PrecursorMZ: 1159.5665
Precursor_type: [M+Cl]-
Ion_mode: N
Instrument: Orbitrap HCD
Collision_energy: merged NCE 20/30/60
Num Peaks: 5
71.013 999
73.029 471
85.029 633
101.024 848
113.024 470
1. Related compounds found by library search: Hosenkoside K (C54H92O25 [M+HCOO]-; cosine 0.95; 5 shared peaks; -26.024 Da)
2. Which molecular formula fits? C54H92O24
3. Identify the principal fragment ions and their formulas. 113.024 C5H5O3-; 101.024 C4H5O3-; 85.029 C4H5O2-; 73.029 C3H5O2-; 71.013 C3H3O2-
4. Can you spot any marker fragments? 113.024 = hexuronic-acid or hexose ring fragment
5. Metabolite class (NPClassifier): Terpenoids; Triterpenoids
6. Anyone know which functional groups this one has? alcohol; glycoside; steroid-type tetracycle
7. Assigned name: Mogroside IV
8. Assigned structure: C1(C)(C)C2=CCC3C(C)(C(O)CC4(C)C(C(C)CCC(OC5OC(CO)C(O)C(O)C5OC5OC(CO)C(O)C(O)C5O)C(C)(C)O)CCC34C)C2CCC1OC1OC(COC2OC(CO)C(O)C(O)C2O)C(O)C(O)C1O
9. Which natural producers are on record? Siraitia grosvenorii, Siraitia siamensis
